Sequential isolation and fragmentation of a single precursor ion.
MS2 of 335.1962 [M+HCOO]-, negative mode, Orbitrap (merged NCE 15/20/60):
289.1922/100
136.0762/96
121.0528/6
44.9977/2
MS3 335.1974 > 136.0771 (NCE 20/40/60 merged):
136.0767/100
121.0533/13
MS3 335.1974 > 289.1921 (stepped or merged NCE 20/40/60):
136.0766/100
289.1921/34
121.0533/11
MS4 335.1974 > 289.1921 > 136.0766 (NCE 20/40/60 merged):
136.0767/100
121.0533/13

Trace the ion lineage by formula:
C18H27N2O4- -(C10H17NO3)-> C8H10NO-
C18H27N2O4- -(CH2O2)-> C17H25N2O2- -(C9H15NO)-> C8H10NO-
Question: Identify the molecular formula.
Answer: C17H26N2O2
Question: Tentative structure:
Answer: CCc1ccc(O)c(NC(=O)CC(C)C2CCCNC2)c1
